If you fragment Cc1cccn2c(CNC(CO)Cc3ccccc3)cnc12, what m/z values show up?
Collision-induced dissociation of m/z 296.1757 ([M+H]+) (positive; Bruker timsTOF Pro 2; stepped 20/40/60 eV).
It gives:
296.177	75	C18H22N3O+
146.084	5	C9H10N2+
145.077	6	C9H9N2+
133.077	100	C8H9N2+
132.069	4	C8H8N2+
118.053	3	C7H6N2+
117.070	2	C9H9+
92.050	15
91.054	7	C7H7+
CCS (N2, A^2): 167.2
